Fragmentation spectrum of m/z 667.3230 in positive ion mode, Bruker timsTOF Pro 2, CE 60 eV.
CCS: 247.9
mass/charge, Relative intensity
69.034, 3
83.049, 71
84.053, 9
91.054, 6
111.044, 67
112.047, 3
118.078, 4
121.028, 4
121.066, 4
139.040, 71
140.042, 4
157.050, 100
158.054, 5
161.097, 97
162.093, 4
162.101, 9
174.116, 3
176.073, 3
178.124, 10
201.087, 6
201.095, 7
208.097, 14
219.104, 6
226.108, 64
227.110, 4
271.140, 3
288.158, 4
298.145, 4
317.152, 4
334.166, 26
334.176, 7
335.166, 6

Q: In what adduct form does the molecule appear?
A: [2M+H]+
Q: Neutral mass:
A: 333.1576
Q: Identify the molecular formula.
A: C18H23NO5
Q: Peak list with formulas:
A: 334.166 C18H24NO5+, 226.108 C11H16NO4+, 208.097 C11H14NO3+, 161.097 C11H13O+, 157.050 C7H9O4+, 139.040 C7H7O3+, 111.044 C6H7O2+, 83.049 C5H7O+
Q: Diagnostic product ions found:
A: 91.054 = benzyl/tropylium
Q: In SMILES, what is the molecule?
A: COc1ccc(C2CCCN2C(=O)C2=CC(O)C(O)C(O)C2)cc1
Q: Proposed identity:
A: (1R,2S,3R)-5-[2-(4-methoxyphenyl)pyrrolidine-1-carbonyl]cyclohex-4-ene-1,2,3-triol
